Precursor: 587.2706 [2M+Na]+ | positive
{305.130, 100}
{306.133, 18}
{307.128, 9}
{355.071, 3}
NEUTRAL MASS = 282.1402
FORMULA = C14H22N2O2S
PRECURSOR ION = C28H44N4NaO4S2+
RDBE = 5
INSTRUMENT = Bruker timsTOF Pro 2
COLLISION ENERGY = 20/40/60 eV combined
CCS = 230.5
